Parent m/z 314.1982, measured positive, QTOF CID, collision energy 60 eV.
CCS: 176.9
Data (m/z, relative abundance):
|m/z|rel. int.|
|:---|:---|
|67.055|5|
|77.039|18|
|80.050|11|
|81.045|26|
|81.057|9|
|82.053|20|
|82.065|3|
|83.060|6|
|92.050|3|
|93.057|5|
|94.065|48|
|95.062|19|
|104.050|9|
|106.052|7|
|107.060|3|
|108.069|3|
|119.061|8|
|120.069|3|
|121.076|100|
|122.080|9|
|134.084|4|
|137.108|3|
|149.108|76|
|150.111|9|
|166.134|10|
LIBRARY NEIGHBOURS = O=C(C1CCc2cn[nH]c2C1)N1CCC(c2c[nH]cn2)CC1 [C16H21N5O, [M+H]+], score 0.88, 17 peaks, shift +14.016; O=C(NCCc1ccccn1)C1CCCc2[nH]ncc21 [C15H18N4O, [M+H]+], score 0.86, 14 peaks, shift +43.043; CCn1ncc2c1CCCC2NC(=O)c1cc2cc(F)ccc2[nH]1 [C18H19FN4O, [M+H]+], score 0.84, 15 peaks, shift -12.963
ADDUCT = [M+H]+
NEUTRAL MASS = 313.1903
CANDIDATE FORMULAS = C17H23N5O (+2.1 ppm), C12H23F4N5 (+6.3 ppm), C16H27NO5 (+6.4 ppm); 17 CHNOPSFCl formulas within 10 ppm
FORMULA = C17H23N5O
NAME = 5-{4-[(1H-imidazol-2-yl)methyl]piperidine-1-carbonyl}-4,5,6,7-tetrahydro-1H-indazole
SMILES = C1CN(C(=O)C2CCc3[nH]ncc3C2)CCC1Cc1ncc[nH]1
